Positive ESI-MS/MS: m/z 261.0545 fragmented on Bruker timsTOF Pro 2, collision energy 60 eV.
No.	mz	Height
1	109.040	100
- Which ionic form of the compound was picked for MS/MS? [M+H]+
- Mass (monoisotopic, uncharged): 260.0465
- Provide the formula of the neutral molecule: C12H9ClN4O
- Annotated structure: Cc1cc(-c2nc(-c3cccc(Cl)c3)no2)[nH]n1
